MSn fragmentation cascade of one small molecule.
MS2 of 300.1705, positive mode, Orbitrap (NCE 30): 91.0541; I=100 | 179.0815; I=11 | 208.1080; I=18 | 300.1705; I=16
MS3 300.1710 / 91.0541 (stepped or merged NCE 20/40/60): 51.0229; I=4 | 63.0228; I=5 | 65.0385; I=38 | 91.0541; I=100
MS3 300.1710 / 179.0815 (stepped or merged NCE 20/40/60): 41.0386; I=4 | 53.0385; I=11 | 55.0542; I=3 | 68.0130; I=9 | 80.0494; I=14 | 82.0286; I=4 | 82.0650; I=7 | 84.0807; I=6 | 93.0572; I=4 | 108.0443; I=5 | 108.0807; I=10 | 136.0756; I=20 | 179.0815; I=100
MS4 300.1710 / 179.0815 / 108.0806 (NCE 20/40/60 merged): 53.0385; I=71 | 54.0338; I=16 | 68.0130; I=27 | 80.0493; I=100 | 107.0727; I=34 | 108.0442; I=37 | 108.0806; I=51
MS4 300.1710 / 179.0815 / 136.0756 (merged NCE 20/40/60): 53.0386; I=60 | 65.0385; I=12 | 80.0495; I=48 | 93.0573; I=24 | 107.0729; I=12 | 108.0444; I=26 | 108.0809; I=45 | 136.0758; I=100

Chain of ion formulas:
C17H22N3O2+, minus C10H15N3O2 gives C7H7+
C17H22N3O2+, minus C8H11N gives C9H11N2O2+, minus CHNO gives C8H10NO+
- PRECURSOR_TYPE: [M+H]+
- Assigned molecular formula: C17H21N3O2
- Structure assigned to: 1-benzyl-3-methyl-6-piperidin-1-ylpyrimidine-2,4-dione
- Structure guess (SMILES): Cn1c(=O)cc(N2CCCCC2)n(Cc2ccccc2)c1=O
